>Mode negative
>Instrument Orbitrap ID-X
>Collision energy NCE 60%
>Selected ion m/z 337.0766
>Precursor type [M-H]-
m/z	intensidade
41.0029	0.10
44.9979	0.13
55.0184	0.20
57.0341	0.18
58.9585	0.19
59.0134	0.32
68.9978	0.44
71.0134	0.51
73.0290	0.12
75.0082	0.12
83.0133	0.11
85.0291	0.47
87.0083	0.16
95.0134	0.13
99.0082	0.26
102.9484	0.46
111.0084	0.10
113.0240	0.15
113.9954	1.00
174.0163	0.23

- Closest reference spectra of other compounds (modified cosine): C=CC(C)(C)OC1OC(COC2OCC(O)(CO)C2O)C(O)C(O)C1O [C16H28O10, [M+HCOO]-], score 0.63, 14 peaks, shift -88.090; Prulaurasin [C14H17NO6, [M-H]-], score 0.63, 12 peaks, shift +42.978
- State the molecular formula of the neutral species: C12H18O11
- What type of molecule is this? Fatty acyl glycosides
- Metabolite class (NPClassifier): Carbohydrates > Saccharides > Monosaccharides
- Write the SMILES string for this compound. C1(C(O)CO)OC(=O)C(OC2OC(CO)C(O)C(O)C2O)=C1O
- Identity: ascorbyl glucoside
- Where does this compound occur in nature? Lycium barbarum
